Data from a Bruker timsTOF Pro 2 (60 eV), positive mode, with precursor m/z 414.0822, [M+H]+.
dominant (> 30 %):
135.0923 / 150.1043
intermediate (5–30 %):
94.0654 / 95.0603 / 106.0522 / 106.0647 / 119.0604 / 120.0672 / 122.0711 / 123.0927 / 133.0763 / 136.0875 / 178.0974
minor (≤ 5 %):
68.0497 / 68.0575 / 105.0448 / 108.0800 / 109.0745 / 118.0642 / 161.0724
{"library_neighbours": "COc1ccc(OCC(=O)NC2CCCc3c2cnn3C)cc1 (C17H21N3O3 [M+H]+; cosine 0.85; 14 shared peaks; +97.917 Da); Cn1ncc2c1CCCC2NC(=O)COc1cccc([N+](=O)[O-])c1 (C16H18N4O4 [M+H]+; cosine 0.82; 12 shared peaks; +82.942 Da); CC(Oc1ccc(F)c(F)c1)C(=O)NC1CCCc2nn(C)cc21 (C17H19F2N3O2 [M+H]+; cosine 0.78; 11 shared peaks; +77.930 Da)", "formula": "C20H20BrN3O2", "smiles": "Cn1ncc2c1CCCC2NC(=O)COc1ccc2ccccc2c1Br"}
